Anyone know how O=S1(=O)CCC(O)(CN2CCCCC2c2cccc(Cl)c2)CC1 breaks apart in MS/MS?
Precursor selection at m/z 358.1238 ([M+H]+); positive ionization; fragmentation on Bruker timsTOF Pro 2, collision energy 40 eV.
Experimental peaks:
{"mz_array": [81.071,125.016,144.094,147.048,151.032,176.075,276.152,340.114], "intensity_array": [27,57,14,100,25,55,14,35]}
